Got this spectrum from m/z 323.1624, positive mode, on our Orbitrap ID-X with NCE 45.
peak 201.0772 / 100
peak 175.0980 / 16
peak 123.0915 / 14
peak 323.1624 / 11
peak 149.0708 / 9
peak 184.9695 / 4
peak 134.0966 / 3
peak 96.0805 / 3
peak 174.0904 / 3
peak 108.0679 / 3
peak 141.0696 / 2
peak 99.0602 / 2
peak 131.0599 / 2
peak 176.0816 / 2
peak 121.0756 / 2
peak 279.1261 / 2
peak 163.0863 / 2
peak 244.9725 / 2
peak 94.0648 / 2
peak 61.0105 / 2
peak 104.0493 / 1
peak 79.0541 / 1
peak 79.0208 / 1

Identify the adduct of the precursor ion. [M+H]+
Possible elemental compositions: C14H27FN2OS2 (+0.7 ppm), C16H31ClS2 (-1.4 ppm), C17H18N6O (+2.8 ppm), C11H20F2N6O3 (-4.3 ppm), C19H24F2S (-4.8 ppm); 20 CHNOPSFCl formulas within 5 ppm
Anyone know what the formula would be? C17H18N6O
Can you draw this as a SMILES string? CC(C)c1ncncc1C(=O)Nc1cccc(-c2nncn2C)c1
